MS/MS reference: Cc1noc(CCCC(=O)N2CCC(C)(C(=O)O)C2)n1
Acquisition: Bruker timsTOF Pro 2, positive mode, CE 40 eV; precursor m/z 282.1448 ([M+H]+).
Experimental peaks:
- above 30% of base peak: 84.082, 112.077, 125.071, 130.086, 153.067
- 5-30%: 82.067, 83.025, 96.045, 97.029, 97.077, 111.056, 198.113
